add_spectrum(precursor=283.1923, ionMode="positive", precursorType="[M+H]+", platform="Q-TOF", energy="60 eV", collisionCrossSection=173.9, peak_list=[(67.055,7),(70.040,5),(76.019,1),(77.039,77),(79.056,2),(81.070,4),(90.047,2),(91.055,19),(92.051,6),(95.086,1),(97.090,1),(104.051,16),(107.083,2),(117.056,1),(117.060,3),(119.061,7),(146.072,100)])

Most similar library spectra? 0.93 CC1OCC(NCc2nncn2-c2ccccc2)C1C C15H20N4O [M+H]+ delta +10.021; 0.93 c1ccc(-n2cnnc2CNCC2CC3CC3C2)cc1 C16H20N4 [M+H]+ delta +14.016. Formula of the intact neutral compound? C17H22N4. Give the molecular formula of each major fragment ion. 146.072 C8H8N3+, 91.055 C7H7+, 77.039 C6H5+. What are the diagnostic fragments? 77.039 = phenyl. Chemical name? ({bicyclo[4.1.0]heptan-3-yl}methyl)[(4-phenyl-4H-1,2,4-triazol-3-yl)methyl]amine. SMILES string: C12CC(CNCc3nncn3-c3ccccc3)CCC1C2.
